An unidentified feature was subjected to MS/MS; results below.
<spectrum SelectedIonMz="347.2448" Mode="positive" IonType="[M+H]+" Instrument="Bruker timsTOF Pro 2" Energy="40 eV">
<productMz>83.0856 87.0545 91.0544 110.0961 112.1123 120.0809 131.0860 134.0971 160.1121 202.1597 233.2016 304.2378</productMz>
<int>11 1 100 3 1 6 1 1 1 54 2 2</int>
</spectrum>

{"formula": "C19H30N4O2", "smiles": "CC(NC(N)=O)C(=O)N(C)C1C(C)CN(Cc2ccccc2)CC1C"}
